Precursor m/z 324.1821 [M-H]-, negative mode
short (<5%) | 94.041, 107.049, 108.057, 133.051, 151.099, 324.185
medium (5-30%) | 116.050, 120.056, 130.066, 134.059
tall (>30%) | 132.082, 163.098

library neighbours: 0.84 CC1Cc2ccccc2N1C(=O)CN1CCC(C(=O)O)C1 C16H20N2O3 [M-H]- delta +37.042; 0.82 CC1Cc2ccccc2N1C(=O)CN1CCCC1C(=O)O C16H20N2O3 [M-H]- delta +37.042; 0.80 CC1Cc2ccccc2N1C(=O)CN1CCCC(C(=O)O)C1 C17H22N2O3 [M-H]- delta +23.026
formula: C18H23N5O
precursor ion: C18H22N5O-
fragments: 163.098 C8H11N4-; 132.082 C9H10N-; 116.050 C8H6N-
smiles: CC1Cc2ccccc2N1C(=O)CN1CCC(c2nnc[nH]2)CC1
instrument: Bruker timsTOF Pro 2
collision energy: 40 eV
ccs: 186.1
